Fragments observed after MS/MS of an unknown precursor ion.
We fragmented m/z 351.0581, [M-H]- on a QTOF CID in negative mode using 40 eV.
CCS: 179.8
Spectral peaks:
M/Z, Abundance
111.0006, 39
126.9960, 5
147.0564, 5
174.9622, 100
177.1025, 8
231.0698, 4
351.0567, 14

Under [M-H]-, neutral M equals 351.0581 + 1.0073 = 352.0654 Da.
formula_candidates=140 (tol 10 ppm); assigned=C16H17ClN2O3S; error=+1.5 ppm; rdbe=9
Peak-by-peak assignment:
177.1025 C10H13N2O-, loss of C6H3ClO2S
174.9622 C6H4ClO2S-, loss of C10H12N2O
147.0564 C8H7N2O-, loss of C8H9ClO2S
111.0006 C6H4Cl-, loss of C10H12N2O3S
Give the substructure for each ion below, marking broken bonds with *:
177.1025 *Nc1cccc(NC(=O)CC)c1C
174.9622 *S(=O)(=O)c1cccc(Cl)c1
147.0564 *Nc1cccc(NC(*)=O)c1C
111.0006 *c1cccc(Cl)c1
The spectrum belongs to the C16H17ClN2O3S compound CCC(=O)Nc1cccc(NS(=O)(=O)c2cccc(Cl)c2)c1C.
